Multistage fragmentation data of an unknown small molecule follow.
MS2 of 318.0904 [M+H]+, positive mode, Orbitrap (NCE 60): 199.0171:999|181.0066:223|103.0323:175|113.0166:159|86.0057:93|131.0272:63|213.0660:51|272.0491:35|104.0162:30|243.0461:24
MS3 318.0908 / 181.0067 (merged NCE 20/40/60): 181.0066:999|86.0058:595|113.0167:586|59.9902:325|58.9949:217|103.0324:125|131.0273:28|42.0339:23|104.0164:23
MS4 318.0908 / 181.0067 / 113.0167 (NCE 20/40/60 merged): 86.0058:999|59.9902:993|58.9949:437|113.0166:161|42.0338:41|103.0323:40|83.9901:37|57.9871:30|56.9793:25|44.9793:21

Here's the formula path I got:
C15H16N3O3S+, minus C8H11NO gives C7H5N2O2S+, minus C3O2 gives C4H5N2S+
Q: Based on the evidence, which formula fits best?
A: C15H15N3O3S
Q: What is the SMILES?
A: CCOc1ccc(NC(=O)c2cnc3n(c2=O)CCS3)cc1
